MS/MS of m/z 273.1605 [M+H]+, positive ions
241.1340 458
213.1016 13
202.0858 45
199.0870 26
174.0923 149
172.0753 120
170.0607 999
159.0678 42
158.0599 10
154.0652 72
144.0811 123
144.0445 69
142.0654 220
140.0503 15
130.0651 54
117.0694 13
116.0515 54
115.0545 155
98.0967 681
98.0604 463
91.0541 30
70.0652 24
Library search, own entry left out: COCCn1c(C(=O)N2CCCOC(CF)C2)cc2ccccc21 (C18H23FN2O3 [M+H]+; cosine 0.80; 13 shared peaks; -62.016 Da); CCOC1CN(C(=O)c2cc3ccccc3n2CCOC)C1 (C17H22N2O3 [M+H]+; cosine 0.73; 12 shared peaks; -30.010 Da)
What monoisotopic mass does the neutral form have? 272.1525
What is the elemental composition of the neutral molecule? C16H20N2O2
Identify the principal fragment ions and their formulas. 241.1340 C15H17N2O+, 174.0923 C11H12NO+, 172.0753 C11H10NO+, 170.0607 C11H8NO+, 144.0811 C10H10N+, 142.0654 C10H8N+, 115.0545 C9H7+, 98.0604 C5H8NO+
How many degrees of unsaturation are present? 8
Best-matching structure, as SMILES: COCCn1c(C(=O)N2CCCC2)cc2ccccc21
Molecule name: 1-(2-methoxyethyl)-2-(pyrrolidine-1-carbonyl)-1H-indole
Which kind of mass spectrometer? Bruker timsTOF Pro 2
Collision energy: 40 eV
CCS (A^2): 162.2
